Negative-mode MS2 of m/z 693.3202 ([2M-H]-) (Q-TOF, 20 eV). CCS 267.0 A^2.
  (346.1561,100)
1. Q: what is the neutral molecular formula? C21H21N3O2
2. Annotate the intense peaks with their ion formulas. 346.1561 C21H20N3O2-
